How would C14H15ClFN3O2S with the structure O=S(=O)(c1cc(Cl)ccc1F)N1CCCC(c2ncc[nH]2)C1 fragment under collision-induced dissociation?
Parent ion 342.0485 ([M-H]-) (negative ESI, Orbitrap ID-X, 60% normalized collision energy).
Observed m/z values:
n & mass & Int. & Ion \\
1 & 63.962 & 26 & O2S- \\
2 & 64.970 & 39 & HO2S- \\
3 & 77.965 & 35 & NO2S- \\
4 & 80.038 & 15 & C4H4N2- \\
5 & 82.961 & 7 &  \\
6 & 93.046 & 12 & C5H5N2- \\
7 & 121.077 & 8 & C7H9N2- \\
8 & 128.992 & 100 & C6H3ClF- \\
9 & 144.002 & 6 &  \\
10 & 150.104 & 11 & C8H12N3- \\
11 & 174.963 & 14 & C6H4ClO2S- \\
12 & 176.028 & 7 &  \\
13 & 187.958 & 12 & C6H3ClNO2S- \\
14 & 207.964 & 10 & C6H4ClFNO2S- \\
15 & 295.033 & 14 & C13H12ClN2O2S- \\
